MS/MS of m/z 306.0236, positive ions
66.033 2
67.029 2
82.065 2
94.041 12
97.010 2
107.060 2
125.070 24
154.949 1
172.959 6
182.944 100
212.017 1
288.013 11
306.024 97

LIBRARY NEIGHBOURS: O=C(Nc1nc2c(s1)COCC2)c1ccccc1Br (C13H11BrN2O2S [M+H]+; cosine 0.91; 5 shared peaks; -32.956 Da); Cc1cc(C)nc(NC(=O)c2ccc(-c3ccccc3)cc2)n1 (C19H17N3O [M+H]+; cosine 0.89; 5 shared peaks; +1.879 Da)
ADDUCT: [M+H]+
NEUTRAL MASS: 305.0164
FORMULA: C13H12BrN3O
PRECURSOR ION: C13H13BrN3O+
FRAGMENTS: 288.013 C13H11BrN3+; 182.944 C7H4BrO+
NAME: 2-bromo-N-(4,6-dimethylpyrimidin-2-yl)benzamide
SMILES: c1(C)cc(C)nc(NC(=O)c2ccccc2Br)n1
INSTRUMENT: Orbitrap ID-X
COLLISION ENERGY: stepped or merged NCE 20/45/60
